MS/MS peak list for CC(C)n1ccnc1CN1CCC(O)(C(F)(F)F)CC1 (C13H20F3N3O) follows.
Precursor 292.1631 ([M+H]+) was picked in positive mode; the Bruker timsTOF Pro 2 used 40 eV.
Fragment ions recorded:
{"peak_list": [[81.0455,55],[123.0927,35],[132.0631,5,"C6H8F2N+"],[152.0695,5,"C6H9F3N+"],[182.0797,100,"C7H11F3NO+"]]}
